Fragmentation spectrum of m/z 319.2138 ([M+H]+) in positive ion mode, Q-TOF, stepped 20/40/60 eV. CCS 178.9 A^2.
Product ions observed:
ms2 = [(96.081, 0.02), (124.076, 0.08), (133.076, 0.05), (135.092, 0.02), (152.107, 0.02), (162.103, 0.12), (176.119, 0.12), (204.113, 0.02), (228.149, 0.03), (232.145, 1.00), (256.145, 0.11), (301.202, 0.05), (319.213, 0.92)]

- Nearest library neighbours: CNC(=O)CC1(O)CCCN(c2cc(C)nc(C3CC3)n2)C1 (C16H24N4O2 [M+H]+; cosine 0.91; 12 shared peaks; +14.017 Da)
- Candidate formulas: C14H27FN4O3 (-0.6 ppm), C10H26N10S (+0.8 ppm), C17H26N4O2 (+3.0 ppm); 14 CHNOPSFCl formulas within 10 ppm
- Assigned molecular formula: C17H26N4O2
- Exercise: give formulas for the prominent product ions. 232.145 C13H18N3O+; 176.119 C10H14N3+; 162.103 C9H12N3+
- What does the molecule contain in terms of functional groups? amide; alcohol; piperidine; pyrimidine
- Please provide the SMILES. Cc1cc(N2CCCC(O)(CC(=O)N(C)C)C2)nc(C2CC2)n1
- What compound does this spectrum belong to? 2-[1-(2-cyclopropyl-6-methylpyrimidin-4-yl)-3-hydroxypiperidin-3-yl]-N,N-dimethylacetamide
